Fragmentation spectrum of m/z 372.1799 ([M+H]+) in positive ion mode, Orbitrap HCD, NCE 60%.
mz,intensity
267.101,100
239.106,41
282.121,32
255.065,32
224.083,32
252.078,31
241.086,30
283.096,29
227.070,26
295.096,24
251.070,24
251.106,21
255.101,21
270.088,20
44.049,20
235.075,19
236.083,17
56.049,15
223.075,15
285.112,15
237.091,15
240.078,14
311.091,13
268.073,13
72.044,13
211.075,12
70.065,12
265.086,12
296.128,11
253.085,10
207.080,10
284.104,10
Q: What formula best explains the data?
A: C21H25NO5
Q: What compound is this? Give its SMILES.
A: CNC1CCc2cc(OC)c(OC)c(OC)c2-c2ccc(OC)c(=O)cc21
Q: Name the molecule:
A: Demecolcine
